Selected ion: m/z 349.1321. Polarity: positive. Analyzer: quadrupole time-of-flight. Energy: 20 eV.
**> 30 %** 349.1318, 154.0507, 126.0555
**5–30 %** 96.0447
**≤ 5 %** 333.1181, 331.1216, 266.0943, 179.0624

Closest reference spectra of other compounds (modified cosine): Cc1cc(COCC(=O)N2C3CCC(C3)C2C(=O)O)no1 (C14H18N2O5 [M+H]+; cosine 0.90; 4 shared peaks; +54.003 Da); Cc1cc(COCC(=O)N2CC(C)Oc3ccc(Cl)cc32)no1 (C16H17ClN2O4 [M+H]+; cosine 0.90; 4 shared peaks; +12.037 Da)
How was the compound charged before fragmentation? [M+H]+
Formulas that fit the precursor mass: C11H20F4N4O2S (+1.5 ppm), C18H21ClN2O3 (+2.2 ppm), C12H23ClF2N2O5 (-4.4 ppm), C14H25N2O4PS (-7.0 ppm), C10H22F2N4O5S (-8.8 ppm); 90 CHNOPSFCl formulas within 10 ppm
What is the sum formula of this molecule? C18H21ClN2O3
Annotate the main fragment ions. 331.1216 C18H20ClN2O2+; 154.0507 C7H8NO3+; 126.0555 C6H8NO2+; 96.0447 C5H6NO+
Any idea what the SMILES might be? Cc1cc(COCC(=O)N2CCCCC2c2cccc(Cl)c2)no1
Which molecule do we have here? 1-[2-(3-chlorophenyl)piperidin-1-yl]-2-[(5-methyl-1,2-oxazol-3-yl)methoxy]ethan-1-one
